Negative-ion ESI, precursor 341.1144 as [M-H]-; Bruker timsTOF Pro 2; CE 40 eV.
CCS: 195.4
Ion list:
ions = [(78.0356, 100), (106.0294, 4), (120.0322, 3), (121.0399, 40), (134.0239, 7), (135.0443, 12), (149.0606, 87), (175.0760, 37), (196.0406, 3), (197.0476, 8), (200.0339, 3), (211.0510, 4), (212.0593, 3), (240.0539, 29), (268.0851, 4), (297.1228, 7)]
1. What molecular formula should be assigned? C18H18N2O5
2. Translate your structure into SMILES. CCC(NC(=O)c1cccc(C(=O)O)n1)c1ccc2c(c1)OCCO2
